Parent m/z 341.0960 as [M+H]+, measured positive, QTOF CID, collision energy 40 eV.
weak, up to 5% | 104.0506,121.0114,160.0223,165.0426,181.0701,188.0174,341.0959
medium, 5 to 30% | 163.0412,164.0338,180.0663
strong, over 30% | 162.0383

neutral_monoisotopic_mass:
340.0882
Proposed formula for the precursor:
C18H17N2O3S+
Which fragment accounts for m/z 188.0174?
C10H6NOS+
Provide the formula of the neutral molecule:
C18H16N2O3S
Structure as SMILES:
c1cccc(-c2ncc(C(=O)Nc3cc(OC)cc(OC)c3)s2)c1
